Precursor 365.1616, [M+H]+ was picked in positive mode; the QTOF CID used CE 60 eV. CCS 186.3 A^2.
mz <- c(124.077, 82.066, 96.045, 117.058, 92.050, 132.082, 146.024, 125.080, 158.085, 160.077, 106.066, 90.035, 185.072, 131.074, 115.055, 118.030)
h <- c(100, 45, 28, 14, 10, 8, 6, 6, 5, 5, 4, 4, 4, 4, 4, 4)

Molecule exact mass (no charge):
364.1535
Formula, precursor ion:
C20H21N4O3+
Assigned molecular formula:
C20H20N4O3
Inferred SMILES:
Cc1noc(C)c1C(C)C(=O)Nc1cccc(C(=O)Nc2ccccn2)c1
Name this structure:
3-[2-(3,5-dimethyl-1,2-oxazol-4-yl)propanamido]-N-(pyridin-2-yl)benzamide
